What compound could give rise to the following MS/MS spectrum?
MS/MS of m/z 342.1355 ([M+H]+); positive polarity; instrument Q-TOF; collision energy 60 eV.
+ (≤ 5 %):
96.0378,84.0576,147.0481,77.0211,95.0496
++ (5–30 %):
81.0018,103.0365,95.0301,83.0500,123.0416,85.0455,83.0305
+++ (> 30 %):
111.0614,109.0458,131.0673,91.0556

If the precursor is [M+H]+, then M = 342.1355 - 1.0073 = 341.1282 Da.
Mass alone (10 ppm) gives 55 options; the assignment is C14H22F3NO3S, error +2.9 ppm, RDBE 3.
Taking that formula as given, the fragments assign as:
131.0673 C7H9F2+, loss of C7H14FNO3S
123.0416 C5H6F3+, loss of C9H17NO3S
103.0365 C5H5F2+, loss of C9H18FNO3S
85.0455 C5H6F+, loss of C9H17F2NO3S
84.0576 C5H8O+, loss of C9H15F3NO2S
83.0500 C5H7O+, loss of C9H16F3NO2S
81.0018 CH5O2S+, loss of C13H18F3NO
Cleaved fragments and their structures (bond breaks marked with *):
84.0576 *C(=O)CC1(*)CC1
83.0500 *C(=O)CC1(*)CC1
81.0018 *S(C)(=O)=O
With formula C14H22F3NO3S, the structure that explains the spectrum is CS(=O)(=O)CC1(CC(=O)NC2CCC(C(F)(F)F)CC2)CC1.
